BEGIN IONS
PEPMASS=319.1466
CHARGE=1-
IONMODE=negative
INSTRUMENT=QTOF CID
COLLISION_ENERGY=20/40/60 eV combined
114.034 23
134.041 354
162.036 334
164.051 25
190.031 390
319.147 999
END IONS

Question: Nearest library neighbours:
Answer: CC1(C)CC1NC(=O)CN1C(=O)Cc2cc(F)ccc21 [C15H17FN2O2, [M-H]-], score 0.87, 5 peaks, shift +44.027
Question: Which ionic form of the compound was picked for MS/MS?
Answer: [M-H]-
Question: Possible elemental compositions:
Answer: C17H21FN2O3 (+0.8 ppm), C13H25F4O2P (+3.3 ppm), C12H24N4O4S (+6.4 ppm), C15H21ClN6 (+7.0 ppm); 34 CHNOPSFCl formulas within 10 ppm
Question: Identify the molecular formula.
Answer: C17H21FN2O3
Question: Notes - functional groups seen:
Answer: amide, lactam, alcohol, benzene ring, aryl fluoride
Question: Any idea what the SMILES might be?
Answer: CC(C)(O)CN(C(=O)CC1C(=O)Nc2c(F)cccc21)C1CC1
